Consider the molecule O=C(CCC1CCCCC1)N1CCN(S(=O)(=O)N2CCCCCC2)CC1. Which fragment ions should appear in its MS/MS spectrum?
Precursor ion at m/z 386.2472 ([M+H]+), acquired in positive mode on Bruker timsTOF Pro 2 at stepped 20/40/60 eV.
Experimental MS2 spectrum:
mass_to_charge = np.array([248.143,386.249,149.039,100.113,121.102,93.070,79.054,85.076])
intensity = np.array([100,63,40,40,35,19,16,14])
assignment = ["","C19H36N3O3S+","","C6H14N+","C9H13+","C7H9+","C6H7+","C4H9N2+"]
